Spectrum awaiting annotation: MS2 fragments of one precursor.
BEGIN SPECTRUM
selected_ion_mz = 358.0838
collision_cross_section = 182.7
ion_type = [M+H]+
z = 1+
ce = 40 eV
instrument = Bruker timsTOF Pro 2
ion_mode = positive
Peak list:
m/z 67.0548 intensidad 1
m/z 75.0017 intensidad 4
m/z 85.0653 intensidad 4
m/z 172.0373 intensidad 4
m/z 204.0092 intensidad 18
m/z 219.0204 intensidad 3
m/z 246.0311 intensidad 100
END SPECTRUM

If [M+H]+ is correct, the neutral compound is 358.0838 - 1.0073 = 357.0765 Da.
Elemental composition C15H14F3N3O2S (+1.8 ppm, RDBE 9), picked from 119 formulas within 10 ppm.
The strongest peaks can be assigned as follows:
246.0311 C9H7F3N3S+, loss of C6H8O2
85.0653 C5H9O+, loss of C10H6F3N3OS
Give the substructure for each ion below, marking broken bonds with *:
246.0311 *Nc1nc(-c2cccc(C(F)(F)F)c2)ns1
85.0653 *C1CCOCC1
Verdict: N-{3-[3-(trifluoromethyl)phenyl]-1,2,4-thiadiazol-5-yl}oxane-4-carboxamide, formula C15H14F3N3O2S, SMILES O=C(Nc1nc(-c2cccc(C(F)(F)F)c2)ns1)C1CCOCC1.
